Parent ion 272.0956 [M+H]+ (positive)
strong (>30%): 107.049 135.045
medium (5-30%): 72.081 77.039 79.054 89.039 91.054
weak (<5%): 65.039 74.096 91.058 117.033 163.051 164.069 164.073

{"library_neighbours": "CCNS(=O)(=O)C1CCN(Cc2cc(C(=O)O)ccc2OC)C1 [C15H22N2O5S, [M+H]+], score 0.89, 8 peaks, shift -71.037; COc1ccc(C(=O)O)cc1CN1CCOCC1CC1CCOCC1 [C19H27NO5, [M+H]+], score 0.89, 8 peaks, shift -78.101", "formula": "C12H17NO4S", "fragments": "135.045 C8H7O2+; 117.033 C8H5O+; 107.049 C7H7O+; 91.054 C7H7+; 89.039 C7H5+; 79.054 C6H7+; 77.039 C6H5+; 72.081 C4H10N+", "diagnostic_ions": "77.039 = phenyl", "smiles": "CCN(CC)S(=O)(=O)c1cc(C(=O)O)ccc1C", "instrument": "Bruker timsTOF Pro 2", "collision_energy": "40 eV", "ccs": "155.6"}
